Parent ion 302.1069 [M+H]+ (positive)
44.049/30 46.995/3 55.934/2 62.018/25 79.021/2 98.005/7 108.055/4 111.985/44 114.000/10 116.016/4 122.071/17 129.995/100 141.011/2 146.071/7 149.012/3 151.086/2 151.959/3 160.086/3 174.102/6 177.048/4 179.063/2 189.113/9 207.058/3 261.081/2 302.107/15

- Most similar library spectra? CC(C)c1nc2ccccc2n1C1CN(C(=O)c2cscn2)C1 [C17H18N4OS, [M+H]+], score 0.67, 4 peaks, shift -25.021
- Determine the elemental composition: C14H15N5OS
- Elemental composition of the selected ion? C14H16N5OS+
- Top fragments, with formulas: 122.071 C6H8N3+; 111.985 C4H2NOS+; 44.049 C2H6N+
- Rings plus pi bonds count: 10
- In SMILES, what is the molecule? O=C(c1cscn1)N1CC2CN(c3cnccn3)CC2C1
- Instrument: Orbitrap ID-X
- CE: NCE 45%
